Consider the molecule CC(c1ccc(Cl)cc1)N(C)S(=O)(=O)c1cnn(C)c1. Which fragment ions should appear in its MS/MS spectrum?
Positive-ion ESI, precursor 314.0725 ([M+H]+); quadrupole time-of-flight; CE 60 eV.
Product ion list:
W [up to 5%]	139.0343
M [5 to 30%]	139.0518; 104.0640; 103.0543 [C8H7+]; 95.0599; 82.0504; 81.0479; 77.0382 [C6H5+]; 66.0333 [C4H4N+]
S [over 30%]	93.9955 [CH4NO2S+]; 83.0598 [C4H7N2+]; 81.0442 [C4H5N2+]
CCS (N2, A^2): 165.2
